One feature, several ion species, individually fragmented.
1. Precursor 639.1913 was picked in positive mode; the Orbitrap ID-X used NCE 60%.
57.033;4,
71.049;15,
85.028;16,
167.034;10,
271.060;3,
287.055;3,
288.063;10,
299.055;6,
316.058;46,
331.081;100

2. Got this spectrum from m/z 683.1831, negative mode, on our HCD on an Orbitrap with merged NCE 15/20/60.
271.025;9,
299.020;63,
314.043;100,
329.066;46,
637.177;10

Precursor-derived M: 638.1840 from 639.1913 as [M+H]+, 638.1849 from 683.1831 as [M+HCOO]-.
{"formula": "C29H34O16", "fragments": "from the [M+H]+ precursor, 331.081 C17H15O7+, 316.058 C16H12O7+, 288.063 C15H12O6+, 85.028 C4H5O2+, 71.049 C4H7O+", "class": "Phenylpropanoids and polyketides > Flavonoids", "np_class": "Shikimates and Phenylpropanoids; Flavonoids; Flavonols", "name": "Ombuoside", "smiles": "COc1cc(O)c2c(=O)c(OC3OC(COC4OC(C)C(O)C(O)C4O)C(O)C(O)C3O)c(-c3ccc(OC)c(O)c3)oc2c1", "main_family": "Cucurbitaceae"}
